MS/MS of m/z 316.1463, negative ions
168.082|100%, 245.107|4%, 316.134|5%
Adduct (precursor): [M-H]-. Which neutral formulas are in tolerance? C20H19N3O (+2.4 ppm), C12H23F4N3S (-4.1 ppm), C9H25ClFN7S (-9.1 ppm); 29 CHNOPSFCl formulas within 10 ppm. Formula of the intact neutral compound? C20H19N3O. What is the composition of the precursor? C20H18N3O-. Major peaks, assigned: 168.082 C12H10N-. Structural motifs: amide, benzene ring, imidazole. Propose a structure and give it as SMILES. O=C(Nc1ccc(-c2ccccc2)cc1)C1CCn2ccnc2C1. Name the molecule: N-{[1,1'-biphenyl]-4-yl}-5H,6H,7H,8H-imidazo[1,2-a]pyridine-7-carboxamide. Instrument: Bruker timsTOF Pro 2. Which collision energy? 40 eV. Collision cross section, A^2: 196.7.
